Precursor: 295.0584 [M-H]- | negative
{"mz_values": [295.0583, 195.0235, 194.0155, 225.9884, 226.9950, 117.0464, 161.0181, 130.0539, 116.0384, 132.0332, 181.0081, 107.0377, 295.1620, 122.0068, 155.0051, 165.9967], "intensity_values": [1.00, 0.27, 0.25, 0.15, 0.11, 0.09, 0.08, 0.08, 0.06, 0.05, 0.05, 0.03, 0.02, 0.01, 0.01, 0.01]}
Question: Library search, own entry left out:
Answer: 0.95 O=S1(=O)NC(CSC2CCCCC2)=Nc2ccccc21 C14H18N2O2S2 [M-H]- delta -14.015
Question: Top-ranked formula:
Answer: C13H16N2O2S2
Question: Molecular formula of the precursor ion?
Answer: C13H15N2O2S2-
Question: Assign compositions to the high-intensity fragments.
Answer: 225.9884 C8H6N2O2S2-, 195.0235 C8H7N2O2S-, 194.0155 C8H6N2O2S-
Question: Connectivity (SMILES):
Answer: C(SC1CCCC1)C1=Nc2ccccc2S(=O)(=O)N1
Question: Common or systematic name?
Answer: 3-[(cyclopentylsulfanyl)methyl]-2H-1lambda6,2,4-benzothiadiazine-1,1-dione
Question: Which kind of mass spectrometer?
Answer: Bruker timsTOF Pro 2
Question: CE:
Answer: 20/40/60 eV combined
Question: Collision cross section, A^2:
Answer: 166.0
